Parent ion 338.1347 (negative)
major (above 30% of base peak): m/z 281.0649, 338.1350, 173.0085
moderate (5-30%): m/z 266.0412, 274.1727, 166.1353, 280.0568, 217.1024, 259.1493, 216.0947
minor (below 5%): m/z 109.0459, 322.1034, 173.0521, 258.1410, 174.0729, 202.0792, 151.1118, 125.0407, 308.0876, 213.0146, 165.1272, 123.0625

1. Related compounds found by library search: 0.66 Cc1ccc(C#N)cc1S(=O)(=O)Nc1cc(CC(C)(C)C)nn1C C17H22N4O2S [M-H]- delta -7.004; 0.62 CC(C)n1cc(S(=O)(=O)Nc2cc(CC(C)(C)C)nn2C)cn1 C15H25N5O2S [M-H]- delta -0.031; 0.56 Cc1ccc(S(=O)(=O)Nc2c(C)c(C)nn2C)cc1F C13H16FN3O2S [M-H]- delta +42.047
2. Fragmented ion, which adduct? [M-H]-
3. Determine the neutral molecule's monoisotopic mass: 339.1417
4. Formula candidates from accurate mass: C16H22FN3O2S (+0.9 ppm), C18H26ClNOS (-1.1 ppm), C13H23ClF5NO (+9.3 ppm); 50 CHNOPSFCl formulas within 10 ppm
5. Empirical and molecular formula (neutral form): C16H22FN3O2S
6. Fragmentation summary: 281.0649 C12H12FN3O2S-, 266.0412 C11H9FN3O2S-, 173.0085 C7H6FO2S-
7. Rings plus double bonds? 7
8. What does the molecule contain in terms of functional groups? sulfonamide, benzene ring, pyrazole, aryl fluoride
9. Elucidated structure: Cc1cc(F)cc(S(=O)(=O)Nc2cc(CC(C)(C)C)nn2C)c1
10. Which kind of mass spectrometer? Bruker timsTOF Pro 2
11. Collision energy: 40 eV
12. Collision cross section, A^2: 180.8
